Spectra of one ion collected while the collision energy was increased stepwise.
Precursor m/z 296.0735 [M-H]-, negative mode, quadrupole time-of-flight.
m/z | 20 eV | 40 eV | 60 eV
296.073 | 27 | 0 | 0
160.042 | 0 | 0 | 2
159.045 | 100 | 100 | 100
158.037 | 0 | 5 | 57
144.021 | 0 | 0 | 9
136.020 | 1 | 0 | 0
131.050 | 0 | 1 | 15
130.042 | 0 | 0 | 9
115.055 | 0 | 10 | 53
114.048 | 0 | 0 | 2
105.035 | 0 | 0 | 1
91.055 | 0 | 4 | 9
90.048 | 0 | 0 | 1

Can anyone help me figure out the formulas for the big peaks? 159.045 C10H7O2-, 158.037 C10H6O2-, 131.050 C9H7O-, 115.055 C9H7-
Elemental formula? C17H12FNO3
Inferred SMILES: c1c(C)ccc2oc(C(=O)Nc3ccc(F)cc3)cc(=O)c12
